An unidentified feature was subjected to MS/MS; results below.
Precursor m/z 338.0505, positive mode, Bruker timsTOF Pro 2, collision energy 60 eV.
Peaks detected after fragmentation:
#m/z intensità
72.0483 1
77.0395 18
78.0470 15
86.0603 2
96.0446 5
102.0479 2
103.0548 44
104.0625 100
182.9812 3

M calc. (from [M+H]+): 338.0505 - 1.0073 = 337.0432 Da
Allowing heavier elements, C14H16BrN3O2 fits at +1.9 ppm (RDBE 8).
Annotated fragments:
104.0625 C8H8+, loss of C6H9BrN3O2
103.0548 C8H7+, loss of C6H10BrN3O2
96.0446 C5H6NO+, loss of C9H11BrN2O
78.0470 C6H6+, loss of C8H11BrN3O2
77.0395 C6H5+, loss of C8H12BrN3O2; phenyl
Parts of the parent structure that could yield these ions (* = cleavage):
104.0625 *c1ccccc1C(*)C
103.0548 *c1ccccc1C(*)C
96.0446 *c1c(C)noc1C
78.0470 *c1ccccc1*
Output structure c1ccc(C(C)NC(=O)Nc2c(C)noc2C)c(Br)c1, formula C14H16BrN3O2.
